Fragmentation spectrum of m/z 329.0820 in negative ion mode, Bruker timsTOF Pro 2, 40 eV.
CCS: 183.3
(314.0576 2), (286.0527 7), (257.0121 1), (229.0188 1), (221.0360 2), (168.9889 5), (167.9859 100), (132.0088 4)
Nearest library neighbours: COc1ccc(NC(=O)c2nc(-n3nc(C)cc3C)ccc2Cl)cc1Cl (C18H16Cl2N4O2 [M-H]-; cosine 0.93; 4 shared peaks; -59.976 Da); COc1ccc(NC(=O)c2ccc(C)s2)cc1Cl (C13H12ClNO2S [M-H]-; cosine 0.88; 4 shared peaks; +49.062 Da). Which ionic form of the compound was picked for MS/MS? [M-H]-. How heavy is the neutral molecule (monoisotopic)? 330.0884. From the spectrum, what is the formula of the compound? C16H15ClN4O2. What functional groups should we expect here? amide, methoxy, benzene ring, aryl chloride. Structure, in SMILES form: CCn1nnc2cc(C(=O)Nc3ccc(OC)c(Cl)c3)ccc21.
